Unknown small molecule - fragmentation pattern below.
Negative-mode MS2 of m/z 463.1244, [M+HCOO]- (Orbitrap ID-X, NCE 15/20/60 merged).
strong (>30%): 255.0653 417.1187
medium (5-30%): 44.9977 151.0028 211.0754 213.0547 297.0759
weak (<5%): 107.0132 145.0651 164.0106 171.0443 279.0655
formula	C21H22O9
np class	Shikimates and Phenylpropanoids > Flavonoids > Flavanones
name	Pinocembrin-7-O-D-glucoside
smiles	O1c2cc(OC3OC(CO)C(O)C(O)C3O)cc(O)c2C(=O)CC1c1ccccc1
reported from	Viscum articulatum, Viscum coloratum
